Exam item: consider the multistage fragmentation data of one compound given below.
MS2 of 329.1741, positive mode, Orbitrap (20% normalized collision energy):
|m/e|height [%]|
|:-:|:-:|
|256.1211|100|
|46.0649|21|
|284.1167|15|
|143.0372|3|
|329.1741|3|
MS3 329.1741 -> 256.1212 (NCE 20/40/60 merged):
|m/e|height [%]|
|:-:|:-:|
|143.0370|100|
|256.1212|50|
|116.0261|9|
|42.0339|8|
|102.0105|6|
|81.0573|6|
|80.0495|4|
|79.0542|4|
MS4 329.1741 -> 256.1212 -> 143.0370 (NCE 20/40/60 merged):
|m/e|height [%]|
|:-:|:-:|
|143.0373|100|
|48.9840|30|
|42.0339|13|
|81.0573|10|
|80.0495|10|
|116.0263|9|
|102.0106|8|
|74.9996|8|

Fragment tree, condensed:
C15H26ClN4O2+ -(C3H7NO)-> C12H19ClN3O+ -(C6H11NO)-> C6H8ClN2+
{"adduct": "[M+H]+", "formula": "C15H25ClN4O2", "smiles": "Cc1nn(CC(=O)NC(CC(C)C)C(=O)N(C)C)c(C)c1Cl"}
